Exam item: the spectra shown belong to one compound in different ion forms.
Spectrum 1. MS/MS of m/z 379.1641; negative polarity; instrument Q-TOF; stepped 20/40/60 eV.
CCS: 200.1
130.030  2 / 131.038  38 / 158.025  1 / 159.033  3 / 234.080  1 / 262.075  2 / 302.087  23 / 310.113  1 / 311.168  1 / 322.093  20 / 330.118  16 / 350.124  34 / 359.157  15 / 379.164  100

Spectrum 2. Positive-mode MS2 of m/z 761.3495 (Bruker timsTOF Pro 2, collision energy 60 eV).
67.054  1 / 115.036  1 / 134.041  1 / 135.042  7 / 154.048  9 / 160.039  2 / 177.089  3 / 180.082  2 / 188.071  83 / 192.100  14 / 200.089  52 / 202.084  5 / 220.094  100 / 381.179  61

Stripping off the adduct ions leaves 380.1714 from 379.1641 as [M-H]-; 380.1711 from 761.3495 as [2M+H]+.
formula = C20H23F3N2O2
fragments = from the [2M+H]+ precursor, 381.179 C20H24F3N2O2+; 220.094 C10H13F3NO+; 200.089 C10H12F2NO+; 192.100 C9H13F3N+; 188.071 C11H10NO2+
smiles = CCOc1ccc2cc(C(=O)N3CCC(C(F)(F)F)C4(CCC4)C3)[nH]c2c1
